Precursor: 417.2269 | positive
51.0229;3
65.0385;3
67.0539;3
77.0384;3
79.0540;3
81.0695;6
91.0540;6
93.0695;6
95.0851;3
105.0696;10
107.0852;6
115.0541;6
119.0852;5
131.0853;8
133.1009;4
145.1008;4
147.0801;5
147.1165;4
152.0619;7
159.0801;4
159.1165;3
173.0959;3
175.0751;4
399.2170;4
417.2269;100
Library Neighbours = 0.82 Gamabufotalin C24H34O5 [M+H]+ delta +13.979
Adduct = [M+H]+
Formula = C24H32O6
Rdbe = 9
Np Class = Terpenoids; Steroids; Bufadienolides
Groups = ketone, alcohol, steroid-type tetracycle
Smiles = C1CC2C(C(=O)C(O)C3(C)C(c4ccc(=O)oc4)CCC23O)C2(C)CCC(O)CC12
Instrument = Orbitrap ID-X, MSn scans merged into one pseudo-MS2
Collision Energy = merged NCE 20/40/60
